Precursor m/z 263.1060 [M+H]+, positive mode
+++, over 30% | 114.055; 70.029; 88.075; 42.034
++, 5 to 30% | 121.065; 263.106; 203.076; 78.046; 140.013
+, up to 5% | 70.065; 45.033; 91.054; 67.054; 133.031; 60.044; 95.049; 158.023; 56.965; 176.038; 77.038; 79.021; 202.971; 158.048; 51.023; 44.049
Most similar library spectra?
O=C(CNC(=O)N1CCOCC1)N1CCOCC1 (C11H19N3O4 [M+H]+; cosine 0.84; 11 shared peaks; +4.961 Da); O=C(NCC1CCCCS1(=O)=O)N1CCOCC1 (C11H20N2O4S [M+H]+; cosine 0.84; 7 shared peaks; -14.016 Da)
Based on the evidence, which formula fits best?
C10H18N2O4S
Ion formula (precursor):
C10H19N2O4S+
Structure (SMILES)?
C1CN(C(=O)NC2CCCS(=O)(=O)C2)CCO1
Instrument:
Orbitrap ID-X, MSn scans merged into one pseudo-MS2
Collision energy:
stepped or merged NCE 20/30/40/60
